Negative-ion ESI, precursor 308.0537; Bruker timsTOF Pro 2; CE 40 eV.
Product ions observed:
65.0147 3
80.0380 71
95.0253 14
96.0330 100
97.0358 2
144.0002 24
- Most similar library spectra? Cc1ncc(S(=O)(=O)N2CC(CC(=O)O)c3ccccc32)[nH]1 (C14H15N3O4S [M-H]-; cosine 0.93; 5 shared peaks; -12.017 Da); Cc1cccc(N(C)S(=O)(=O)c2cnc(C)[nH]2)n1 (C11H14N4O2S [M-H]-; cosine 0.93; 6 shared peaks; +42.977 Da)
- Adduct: [M-H]-
- Monoisotopic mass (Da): 309.0606
- Formulas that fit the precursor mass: C13H15N3O2S2 (+1.3 ppm), C12H17ClFNO3S (+2.6 ppm), C18H9F2NO2 (+2.7 ppm); 66 CHNOPSFCl formulas within 10 ppm
- Based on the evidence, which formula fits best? C13H15N3O2S2
- Which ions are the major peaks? 144.0002 C4H4N2O2S-; 80.0380 C4H4N2-; 65.0147 C3HN2-
- Product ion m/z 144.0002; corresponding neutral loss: C9H10NS
- SMILES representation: Cc1ncc(S(=O)(=O)N2c3ccccc3SCC2C)[nH]1
